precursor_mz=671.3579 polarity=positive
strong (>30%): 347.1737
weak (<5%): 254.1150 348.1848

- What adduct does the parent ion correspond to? [2M+Na]+
- What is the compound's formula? C20H24N2O2
- Annotated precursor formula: C40H48N4NaO4+
- Exercise: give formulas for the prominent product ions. 347.1737 C20H24N2NaO2+
- Compute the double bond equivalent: 10
- Proposed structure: CC(C(=O)N1CCC(O)(Cc2ccccn2)CC1)c1ccccc1
- Which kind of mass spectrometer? Bruker timsTOF Pro 2
- Which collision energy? 20 eV
- Collision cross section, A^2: 263.4
